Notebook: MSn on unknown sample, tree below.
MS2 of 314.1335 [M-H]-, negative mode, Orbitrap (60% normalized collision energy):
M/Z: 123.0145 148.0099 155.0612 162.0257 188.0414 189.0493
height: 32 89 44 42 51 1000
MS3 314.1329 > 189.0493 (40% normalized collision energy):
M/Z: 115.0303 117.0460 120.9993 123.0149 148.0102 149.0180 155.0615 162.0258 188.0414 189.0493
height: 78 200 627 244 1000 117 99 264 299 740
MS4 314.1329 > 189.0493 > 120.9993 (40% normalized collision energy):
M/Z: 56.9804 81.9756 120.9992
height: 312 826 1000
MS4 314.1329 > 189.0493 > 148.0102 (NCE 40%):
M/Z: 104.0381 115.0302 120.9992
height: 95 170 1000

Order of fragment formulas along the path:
C17H20N3OS- -(C7H11NO)-> C10H9N2S- -(C3H5)-> C7H4N2S-
1. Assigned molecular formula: C17H21N3OS
2. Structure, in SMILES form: O=C(CCC1CCNC1)Nc1ccc2nc(C3CC3)sc2c1
